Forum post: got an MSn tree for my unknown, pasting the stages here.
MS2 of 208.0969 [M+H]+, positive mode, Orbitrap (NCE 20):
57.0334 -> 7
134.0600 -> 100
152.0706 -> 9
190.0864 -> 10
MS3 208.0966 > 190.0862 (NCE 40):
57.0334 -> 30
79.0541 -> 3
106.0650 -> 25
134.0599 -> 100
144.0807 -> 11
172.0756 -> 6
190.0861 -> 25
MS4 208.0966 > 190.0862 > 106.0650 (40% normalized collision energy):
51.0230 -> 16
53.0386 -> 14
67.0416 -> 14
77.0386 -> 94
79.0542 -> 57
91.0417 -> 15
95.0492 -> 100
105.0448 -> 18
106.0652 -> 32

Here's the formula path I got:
C11H14NO3+ -(H2O)-> C11H12NO2+ -(C4H4O2)-> C7H8N+
FORMULA	C11H13NO3
SMILES	O=C(O)c1cc(C)ccc1NC(=O)CC
